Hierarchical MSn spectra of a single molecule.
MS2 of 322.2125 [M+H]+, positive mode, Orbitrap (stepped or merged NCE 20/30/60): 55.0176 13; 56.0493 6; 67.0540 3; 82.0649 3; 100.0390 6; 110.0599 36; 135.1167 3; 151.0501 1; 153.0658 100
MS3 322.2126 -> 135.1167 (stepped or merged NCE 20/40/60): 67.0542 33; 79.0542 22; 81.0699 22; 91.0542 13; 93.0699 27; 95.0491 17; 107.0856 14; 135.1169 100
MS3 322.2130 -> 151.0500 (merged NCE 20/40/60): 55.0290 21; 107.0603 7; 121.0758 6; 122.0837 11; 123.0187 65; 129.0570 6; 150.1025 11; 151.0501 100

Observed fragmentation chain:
C17H28N3O3+ -(C7H13N3O3)-> C10H15+
C17H28N3O3+ -(C10H21NO)-> C7H7N2O2+
Predicted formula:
C17H27N3O3
Structure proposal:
CCn1cc(CNC(=O)CCCC2CCCCC2)c(=O)[nH]c1=O
